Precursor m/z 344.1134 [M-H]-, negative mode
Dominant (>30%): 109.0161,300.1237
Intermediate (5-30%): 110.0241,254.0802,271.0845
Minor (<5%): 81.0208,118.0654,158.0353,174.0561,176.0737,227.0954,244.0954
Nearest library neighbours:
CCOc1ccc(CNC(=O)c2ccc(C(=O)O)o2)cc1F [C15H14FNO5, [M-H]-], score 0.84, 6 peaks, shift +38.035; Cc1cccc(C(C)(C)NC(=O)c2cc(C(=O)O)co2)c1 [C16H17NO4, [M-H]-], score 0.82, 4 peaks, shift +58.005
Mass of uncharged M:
345.1212
Formula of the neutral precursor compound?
C18H19NO6
Assigned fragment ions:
300.1237 C17H18NO4-; 271.0845 C15H13NO4-; 254.0802 C15H12NO3-; 110.0241 C5H4NO2-
Detected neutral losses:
CO2 (carbon dioxide) to 300.1237
Which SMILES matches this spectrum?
CCOc1cc2c(cc1CNC(=O)c1ccc(C(=O)O)o1)OC(C)C2
MS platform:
Bruker timsTOF Pro 2
CE:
stepped 20/40/60 eV
Collision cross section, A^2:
196.7
